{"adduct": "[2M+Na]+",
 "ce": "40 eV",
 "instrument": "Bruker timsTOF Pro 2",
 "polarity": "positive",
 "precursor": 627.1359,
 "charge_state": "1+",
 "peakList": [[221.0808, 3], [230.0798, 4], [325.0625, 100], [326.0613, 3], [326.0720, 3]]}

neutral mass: 302.0725
formula: C15H14N2O3S
rdbe: 10
